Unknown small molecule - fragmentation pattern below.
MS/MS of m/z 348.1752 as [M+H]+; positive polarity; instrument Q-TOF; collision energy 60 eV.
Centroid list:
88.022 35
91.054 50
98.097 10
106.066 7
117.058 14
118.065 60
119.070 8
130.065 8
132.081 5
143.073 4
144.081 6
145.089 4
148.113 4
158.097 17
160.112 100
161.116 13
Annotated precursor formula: C18H26N3O2S+
Substructure-indicative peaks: 91.054 = benzyl/tropylium
Top-ranked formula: C18H25N3O2S
What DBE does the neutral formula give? 8
Which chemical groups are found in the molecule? amide; aniline nitrogen; thioether; benzene ring; pyrrolidine
Report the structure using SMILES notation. CCC(=O)N1CSCC1C(=O)NCc1ccccc1N1CCCC1
